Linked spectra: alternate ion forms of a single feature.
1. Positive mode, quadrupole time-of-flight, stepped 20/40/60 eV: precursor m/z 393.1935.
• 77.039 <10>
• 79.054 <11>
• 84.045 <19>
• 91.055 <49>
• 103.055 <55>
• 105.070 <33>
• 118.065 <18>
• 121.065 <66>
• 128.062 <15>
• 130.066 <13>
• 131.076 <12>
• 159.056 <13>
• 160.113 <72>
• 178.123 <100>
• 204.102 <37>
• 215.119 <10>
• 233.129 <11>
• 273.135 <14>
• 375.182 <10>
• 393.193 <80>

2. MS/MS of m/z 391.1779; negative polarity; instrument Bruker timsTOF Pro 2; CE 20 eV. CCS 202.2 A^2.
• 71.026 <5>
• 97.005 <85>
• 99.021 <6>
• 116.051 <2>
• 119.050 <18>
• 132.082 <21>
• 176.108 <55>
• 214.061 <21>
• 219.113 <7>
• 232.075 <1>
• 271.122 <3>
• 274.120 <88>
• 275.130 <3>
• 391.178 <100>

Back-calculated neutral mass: 392.1862 from 393.1935 as [M+H]+; 392.1852 from 391.1779 as [M-H]-.
Question: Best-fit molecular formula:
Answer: C22H24N4O3
Question: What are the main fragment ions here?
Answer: from the [M-H]- precursor, 274.120 C14H16N3O3-; 214.061 C11H8N3O2-; 176.108 C11H14NO-; 132.082 C9H10N-; 119.050 C8H7O-
Question: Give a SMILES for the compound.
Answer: CC1CN(C(=O)NCc2nc(Cc3ccccc3)no2)CC(c2ccccc2)O1
